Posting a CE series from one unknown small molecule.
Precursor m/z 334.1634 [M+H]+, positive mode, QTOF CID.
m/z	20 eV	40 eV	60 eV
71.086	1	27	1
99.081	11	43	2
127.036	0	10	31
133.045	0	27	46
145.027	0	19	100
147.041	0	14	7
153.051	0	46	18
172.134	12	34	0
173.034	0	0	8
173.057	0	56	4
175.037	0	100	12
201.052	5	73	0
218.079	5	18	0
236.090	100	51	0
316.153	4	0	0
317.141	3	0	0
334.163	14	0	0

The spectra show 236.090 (C10H13F3NO2+) as the strongest signal at low energy, with 145.027 (C7H4F3+) taking its place at high energy.
FRAGMENTS: 236.090 C10H13F3NO2+, 218.079 C10H11F3NO+, 201.052 C10H8F3O+, 175.037 C8H6F3O+, 173.057 C9H8F3+, 172.134 C9H18NO2+, 153.051 C9H7F2+, 147.041 C7H6F3+
FORMULA: C16H22F3NO3
SMILES: CC(C)(C)CC(=O)NCC(O)COc1ccc(C(F)(F)F)cc1
NAME: N-{2-hydroxy-3-[4-(trifluoromethyl)phenoxy]propyl}-3,3-dimethylbutanamide
